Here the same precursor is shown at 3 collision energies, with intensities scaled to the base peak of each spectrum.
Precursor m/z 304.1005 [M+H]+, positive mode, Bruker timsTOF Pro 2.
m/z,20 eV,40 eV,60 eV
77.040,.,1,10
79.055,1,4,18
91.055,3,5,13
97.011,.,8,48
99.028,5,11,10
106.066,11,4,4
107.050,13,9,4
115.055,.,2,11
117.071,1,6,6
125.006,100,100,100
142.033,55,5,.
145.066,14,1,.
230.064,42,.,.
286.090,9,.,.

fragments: 230.064 C13H12NOS+; 145.066 C10H9O+; 142.033 C6H8NOS+; 125.006 C6H5OS+; 115.055 C9H7+; 106.066 C7H8N+; 99.028 C5H7S+; 97.011 C5H5S+
formula: C16H17NO3S
smiles: Cc1cscc1C(=O)NC(c1ccccc1)C(C)C(=O)O
name: 2-methyl-3-[(4-methylthiophen-3-yl)formamido]-3-phenylpropanoic acid
